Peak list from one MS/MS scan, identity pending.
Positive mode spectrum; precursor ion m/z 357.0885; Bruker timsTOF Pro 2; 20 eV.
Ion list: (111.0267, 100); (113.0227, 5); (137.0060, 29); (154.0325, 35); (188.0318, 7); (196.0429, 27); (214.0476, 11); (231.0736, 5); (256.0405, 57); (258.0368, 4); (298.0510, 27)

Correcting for [M+H]+, the parent compound comes out at 357.0885 - 1.0073 = 356.0812 Da.
136 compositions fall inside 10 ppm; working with C16H15F3N2O2S (+1.7 ppm; RDBE 9).
Fragment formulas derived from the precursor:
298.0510 C14H11F3NOS+, loss of C2H5NO
231.0736 C10H10F3N2O+, loss of C6H6OS
214.0476 C10H7F3NO+, loss of C6H9NOS
196.0429 C9H10NO2S+, loss of C7H6F3N
188.0318 C8H5F3NO+, loss of C8H11NOS
154.0325 C7H8NOS+, loss of C9H8F3NO
137.0060 C7H5OS+, loss of C9H11F3N2O
111.0267 C6H7S+, loss of C10H9F3N2O2
Annotation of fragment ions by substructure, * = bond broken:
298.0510 *C(CC(=O)Nc1cccc(C(F)(F)F)c1)c1cccs1
231.0736 *NC(*)CC(=O)Nc1cccc(C(F)(F)F)c1
214.0476 *C(*)CC(=O)Nc1cccc(C(F)(F)F)c1
196.0429 *C(=O)CC(NC(C)=O)c1cccs1
Result: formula C16H15F3N2O2S, SMILES CC(=O)NC(CC(=O)Nc1cccc(C(F)(F)F)c1)c1cccs1
